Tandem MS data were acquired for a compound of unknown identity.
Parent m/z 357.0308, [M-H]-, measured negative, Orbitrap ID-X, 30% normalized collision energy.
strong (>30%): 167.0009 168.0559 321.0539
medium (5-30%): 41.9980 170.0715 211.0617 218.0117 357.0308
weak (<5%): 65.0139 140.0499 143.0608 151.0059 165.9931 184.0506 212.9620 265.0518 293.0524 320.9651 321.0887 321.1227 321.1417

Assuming [M-H]-, what neutral mass results? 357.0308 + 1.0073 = 358.0381 Da.
Accurate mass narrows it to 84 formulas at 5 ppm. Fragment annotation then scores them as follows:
C15H8ClFN6O2 -0.1 ppm, 97%
C16H12ClN4O2P -1.6 ppm, 98%
C17H12Cl2N4O -2.1 ppm, 98%
Coverage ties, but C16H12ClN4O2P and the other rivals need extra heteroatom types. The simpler C17H12Cl2N4O is right (-2.1 ppm; RDBE 13).
Assigned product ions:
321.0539 C17H10ClN4O-, loss of hydrogen chloride (ClH)
211.0617 C11H7N4O-, loss of C6H4Cl2
170.0715 C10H8N3-, loss of C7H3Cl2NO
168.0559 C10H6N3-, loss of C7H5Cl2NO
41.9980 CNO-, loss of C16H11Cl2N3; cyanate
Structure: O=C(NN=Cc1cn[nH]c1-c1ccccc1)c1ccc(Cl)cc1Cl (C17H12Cl2N4O).
